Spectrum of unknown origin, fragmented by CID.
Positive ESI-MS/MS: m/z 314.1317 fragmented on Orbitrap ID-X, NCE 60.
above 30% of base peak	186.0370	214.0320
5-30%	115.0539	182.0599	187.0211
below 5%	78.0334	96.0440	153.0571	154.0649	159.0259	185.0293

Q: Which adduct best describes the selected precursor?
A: [M+H]+
Q: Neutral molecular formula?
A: C17H19N3OS
Q: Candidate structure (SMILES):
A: CN1CCN(C(=O)c2cccnc2Sc2ccccc2)CC1
